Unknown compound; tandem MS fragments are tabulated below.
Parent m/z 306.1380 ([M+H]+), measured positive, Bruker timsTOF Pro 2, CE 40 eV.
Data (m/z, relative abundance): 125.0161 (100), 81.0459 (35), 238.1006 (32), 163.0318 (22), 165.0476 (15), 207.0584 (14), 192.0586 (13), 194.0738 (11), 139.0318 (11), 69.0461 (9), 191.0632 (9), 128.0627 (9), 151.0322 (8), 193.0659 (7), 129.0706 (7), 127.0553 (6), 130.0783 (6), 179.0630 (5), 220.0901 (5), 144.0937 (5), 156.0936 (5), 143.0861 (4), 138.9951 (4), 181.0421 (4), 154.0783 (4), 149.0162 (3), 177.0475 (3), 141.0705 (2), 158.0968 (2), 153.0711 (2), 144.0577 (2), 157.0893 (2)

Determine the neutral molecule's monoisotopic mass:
305.1295
Any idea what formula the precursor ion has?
C16H21ClN3O+
Which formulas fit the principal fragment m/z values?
238.1006 C13H17ClNO+; 125.0161 C7H6Cl+; 81.0459 C4H5N2+
Fragment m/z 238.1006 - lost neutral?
C3H4N2
Write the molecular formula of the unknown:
C16H20ClN3O
Double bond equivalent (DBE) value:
8
Tentative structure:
Clc1ccccc1C1(CNCc2ncc[nH]2)CCOCC1
